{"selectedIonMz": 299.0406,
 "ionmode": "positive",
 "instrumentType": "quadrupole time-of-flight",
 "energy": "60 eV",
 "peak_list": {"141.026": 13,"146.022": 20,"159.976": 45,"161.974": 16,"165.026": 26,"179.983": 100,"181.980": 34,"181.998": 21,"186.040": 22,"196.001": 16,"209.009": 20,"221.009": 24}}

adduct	[M+H]+
formula	C10H10ClF3N2O3
smiles	COC(=O)C(O)CNc1ncc(C(F)(F)F)cc1Cl
